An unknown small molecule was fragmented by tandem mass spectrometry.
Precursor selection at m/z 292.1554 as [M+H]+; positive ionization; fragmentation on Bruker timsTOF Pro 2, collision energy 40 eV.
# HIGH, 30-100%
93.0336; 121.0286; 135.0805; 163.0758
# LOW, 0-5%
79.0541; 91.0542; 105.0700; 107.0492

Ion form [M+H]+; neutral M computed as 292.1554 - 1.0073 = 291.1481.
Entry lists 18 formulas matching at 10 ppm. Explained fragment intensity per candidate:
C9H21N7O2S +1.3 ppm, 72%
C16H21NO4 +3.7 ppm, 100%
C14H18FN5O -4.9 ppm, 100%
C9H18FN7O3 +9.0 ppm, 72%
C7H20F3N7S +9.7 ppm, 83%
Parsimony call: C16H21NO4 (+3.7 ppm, RDBE 7) beats C14H18FN5O, which covers the fragments equally but needs more heteroatom kinds.
Fragment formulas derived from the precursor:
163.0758 C10H11O2+, loss of C6H11NO2
135.0805 C9H11O+, loss of C7H11NO3
121.0286 C7H5O2+, loss of C9H17NO2
93.0336 C6H5O+, loss of C10H17NO3
91.0542 C7H7+, loss of C9H15NO4
Substructures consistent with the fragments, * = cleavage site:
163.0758 *C(=O)c1cccc(OCCC)c1
135.0805 *c1cccc(OCCC)c1
121.0286 *Oc1cccc(C(*)=O)c1
93.0336 *Oc1cccc(*)c1
Final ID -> CCCOc1cccc(C(=O)N2CCC(C)(C(=O)O)C2)c1 | C16H21NO4
